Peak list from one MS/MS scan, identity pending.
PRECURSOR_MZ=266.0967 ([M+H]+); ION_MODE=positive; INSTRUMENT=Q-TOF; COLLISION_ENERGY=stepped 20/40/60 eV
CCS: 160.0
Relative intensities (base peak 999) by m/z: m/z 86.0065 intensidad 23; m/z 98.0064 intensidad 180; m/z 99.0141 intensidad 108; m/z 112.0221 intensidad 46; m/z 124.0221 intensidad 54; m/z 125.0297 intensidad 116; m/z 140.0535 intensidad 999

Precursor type [M+H]+; M(neutral) = 266.0967 - 1.0073 = 265.0894 Da.
Elemental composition C12H15N3O2S (+3.5 ppm, RDBE 7), picked from 24 formulas within 10 ppm.
Given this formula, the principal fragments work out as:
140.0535 C7H10NS+, loss of C5H6N2O2
125.0297 C6H7NS+, loss of C6H9N2O2
124.0221 C6H6NS+, loss of C6H10N2O2
112.0221 C5H6NS+, loss of C7H10N2O2
These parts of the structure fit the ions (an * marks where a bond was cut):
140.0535 *C(C)(CC)c1nccs1
112.0221 *C(*)(C)c1nccs1
Assigned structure CCC(C)(NC(=O)c1cc(C)no1)c1nccs1; molecular formula C12H15N3O2S.
Stereoisomers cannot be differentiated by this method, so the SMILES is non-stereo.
